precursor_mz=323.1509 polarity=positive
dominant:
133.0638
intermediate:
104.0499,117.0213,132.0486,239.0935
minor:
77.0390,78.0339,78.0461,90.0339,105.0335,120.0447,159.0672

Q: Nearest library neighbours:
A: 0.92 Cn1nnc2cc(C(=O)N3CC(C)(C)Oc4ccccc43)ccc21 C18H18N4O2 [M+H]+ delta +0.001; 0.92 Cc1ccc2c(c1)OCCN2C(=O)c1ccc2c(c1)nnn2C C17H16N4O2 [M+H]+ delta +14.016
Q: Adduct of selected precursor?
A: [M+H]+
Q: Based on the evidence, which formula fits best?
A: C18H18N4O2
Q: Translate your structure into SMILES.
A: CCC1CN(C(=O)c2ccc3c(c2)nnn3C)c2ccccc2O1
Q: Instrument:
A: Bruker timsTOF Pro 2
Q: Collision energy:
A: 60 eV
Q: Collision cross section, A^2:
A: 180.1
